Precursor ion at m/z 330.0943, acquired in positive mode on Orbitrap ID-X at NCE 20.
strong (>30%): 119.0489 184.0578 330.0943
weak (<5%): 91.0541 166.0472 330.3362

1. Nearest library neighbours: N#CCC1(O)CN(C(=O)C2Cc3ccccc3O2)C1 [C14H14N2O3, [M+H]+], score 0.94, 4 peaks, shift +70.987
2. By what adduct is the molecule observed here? [M+H]+
3. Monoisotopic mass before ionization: 329.0875
4. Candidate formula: C15H14F3NO4
5. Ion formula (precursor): C15H15F3NO4+
6. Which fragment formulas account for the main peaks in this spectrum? 184.0578 C6H9F3NO2+, 119.0489 C8H7O+
7. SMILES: O=C(C1COc2ccccc21)N1CCC(C(=O)O)(C(F)(F)F)C1
